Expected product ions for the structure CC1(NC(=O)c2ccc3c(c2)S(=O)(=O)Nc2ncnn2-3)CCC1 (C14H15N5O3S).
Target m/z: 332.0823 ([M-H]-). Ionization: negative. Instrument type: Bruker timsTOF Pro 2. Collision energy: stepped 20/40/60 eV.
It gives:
{"peakList": [[156.0445, 307], [216.0777, 49], [240.0895, 340], [244.1091, 54], [268.1199, 80], [304.0508, 68], [332.0833, 999]]}
CCS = 179.1
